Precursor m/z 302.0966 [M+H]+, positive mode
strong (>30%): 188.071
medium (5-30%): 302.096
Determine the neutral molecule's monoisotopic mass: 301.0885. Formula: C15H15N3O2S. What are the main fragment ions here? 188.071 C11H10NO2+. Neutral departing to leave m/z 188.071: C4H6N2S. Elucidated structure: c1(N2CCCC2=O)ccc(C(=O)Nc2ncc(C)s2)cc1. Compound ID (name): N-(5-methyl-1,3-thiazol-2-yl)-4-(2-oxopyrrolidin-1-yl)benzamide. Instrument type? Bruker timsTOF Pro 2. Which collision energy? 20 eV. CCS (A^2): 173.0.
